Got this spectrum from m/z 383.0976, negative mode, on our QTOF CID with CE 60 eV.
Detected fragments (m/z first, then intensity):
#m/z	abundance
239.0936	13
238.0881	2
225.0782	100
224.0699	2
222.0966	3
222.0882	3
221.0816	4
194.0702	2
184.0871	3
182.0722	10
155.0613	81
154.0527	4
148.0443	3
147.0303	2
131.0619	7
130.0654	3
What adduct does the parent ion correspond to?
[M+HCOO]-
Composition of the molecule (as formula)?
C15H13F3N4O2
Which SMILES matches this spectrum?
Cc1ccccc1-n1ncc2c(=O)n(CC(O)C(F)(F)F)cnc21
